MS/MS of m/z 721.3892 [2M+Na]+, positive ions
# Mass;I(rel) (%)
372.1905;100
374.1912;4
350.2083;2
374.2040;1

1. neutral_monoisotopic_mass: 349.2002
2. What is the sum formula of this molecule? C18H27N3O4
3. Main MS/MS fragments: 372.1905 C18H27N3NaO4+
4. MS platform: Bruker timsTOF Pro 2
5. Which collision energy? 40 eV
6. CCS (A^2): 272.4
